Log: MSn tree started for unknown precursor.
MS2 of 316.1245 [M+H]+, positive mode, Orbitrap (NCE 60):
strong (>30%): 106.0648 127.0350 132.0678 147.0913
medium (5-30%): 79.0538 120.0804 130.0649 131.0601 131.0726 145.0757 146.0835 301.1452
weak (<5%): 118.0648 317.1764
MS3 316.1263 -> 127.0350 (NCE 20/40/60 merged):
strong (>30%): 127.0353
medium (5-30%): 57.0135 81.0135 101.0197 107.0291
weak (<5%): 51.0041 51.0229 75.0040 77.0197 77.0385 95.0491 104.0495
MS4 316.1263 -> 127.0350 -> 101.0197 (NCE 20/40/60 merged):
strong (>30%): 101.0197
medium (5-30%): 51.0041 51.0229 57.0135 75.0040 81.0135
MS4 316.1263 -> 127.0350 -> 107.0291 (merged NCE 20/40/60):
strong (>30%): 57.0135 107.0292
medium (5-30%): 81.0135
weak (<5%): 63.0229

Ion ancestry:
C17H16F2N3O+ -(C10H11N3O)-> C7H5F2+ -(C2H2)-> C5H3F2+
C17H16F2N3O+ -(C10H11N3O)-> C7H5F2+ -(FH)-> C7H4F+
What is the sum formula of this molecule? C17H15F2N3O
Structure, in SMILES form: Cn1cc(NC(=O)NCc2c(F)cccc2F)c2ccccc21
